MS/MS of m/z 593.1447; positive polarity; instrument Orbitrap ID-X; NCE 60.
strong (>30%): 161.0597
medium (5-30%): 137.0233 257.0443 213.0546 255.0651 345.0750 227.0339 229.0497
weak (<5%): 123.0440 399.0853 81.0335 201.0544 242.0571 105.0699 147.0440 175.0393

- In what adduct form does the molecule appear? [M+H]+
- Peak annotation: 345.0750 C21H13O5+, 257.0443 C14H9O5+, 255.0651 C15H11O4+, 229.0497 C13H9O4+, 227.0339 C13H7O4+, 213.0546 C13H9O3+, 161.0597 C10H9O2+, 137.0233 C7H5O3+
- Fragment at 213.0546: C13H9O3+
- Determine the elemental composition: C34H24O10
- Compute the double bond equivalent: 23
- Class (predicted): Phenylpropanoids and polyketides > 2-arylbenzofuran flavonoids
- Tentative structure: CC12CC(c3ccc(O)cc3O1)C13OC1(c1ccc(O)cc1O)Oc1cc(-c4cc5ccc(O)cc5o4)cc(O)c1C3C2=O
- Name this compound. Mulberrofuran q
- Typical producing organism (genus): Morus
